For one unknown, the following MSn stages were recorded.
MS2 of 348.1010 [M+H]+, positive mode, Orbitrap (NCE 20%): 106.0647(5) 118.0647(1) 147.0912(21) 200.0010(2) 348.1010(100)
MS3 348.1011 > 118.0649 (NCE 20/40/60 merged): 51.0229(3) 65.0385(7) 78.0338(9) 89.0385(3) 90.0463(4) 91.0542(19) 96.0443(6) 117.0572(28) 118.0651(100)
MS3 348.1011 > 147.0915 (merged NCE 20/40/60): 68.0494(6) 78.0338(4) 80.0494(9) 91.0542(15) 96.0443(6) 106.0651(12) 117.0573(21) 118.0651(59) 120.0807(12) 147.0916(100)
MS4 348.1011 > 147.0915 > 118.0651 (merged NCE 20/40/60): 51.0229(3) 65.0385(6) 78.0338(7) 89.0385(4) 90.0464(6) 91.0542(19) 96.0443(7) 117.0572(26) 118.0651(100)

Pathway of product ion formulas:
C16H18N3O4S+ -(C8H10N2O4S)-> C8H8N+
C16H18N3O4S+ -(C7H7NO4S)-> C9H11N2+ -(CH3N)-> C8H8N+
{"formula": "C16H17N3O4S", "smiles": "Cc1cccc([N+](=O)[O-])c1S(=O)(=O)N1CCC(c2ccccn2)C1"}
